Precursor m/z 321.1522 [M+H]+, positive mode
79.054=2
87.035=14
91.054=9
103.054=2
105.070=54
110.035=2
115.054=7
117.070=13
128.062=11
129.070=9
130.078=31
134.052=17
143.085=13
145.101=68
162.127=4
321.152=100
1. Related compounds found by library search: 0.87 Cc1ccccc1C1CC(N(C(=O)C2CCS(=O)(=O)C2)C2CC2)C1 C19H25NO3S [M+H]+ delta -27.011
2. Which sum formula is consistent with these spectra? C16H18F2N4O
3. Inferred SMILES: C1(Cc2ccccc2C)CN(C(=O)Nc2cnn(C(F)F)c2)C1
4. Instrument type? Orbitrap ID-X
5. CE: NCE 15/20/30/60 merged
